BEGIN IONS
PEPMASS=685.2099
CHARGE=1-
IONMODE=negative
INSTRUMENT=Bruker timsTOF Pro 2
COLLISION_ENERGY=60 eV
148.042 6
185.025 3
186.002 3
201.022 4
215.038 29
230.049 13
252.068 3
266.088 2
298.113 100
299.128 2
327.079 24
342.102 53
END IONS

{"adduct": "[2M-H]-", "neutral_mass": "343.1090", "formula": "C15H21NO6S", "groups": "carboxylic acid; methoxy; sulfonamide; benzene ring; piperidine", "smiles": "COc1cc(S(=O)(=O)N2CCC(C(=O)O)CC2)c(OC)cc1C"}
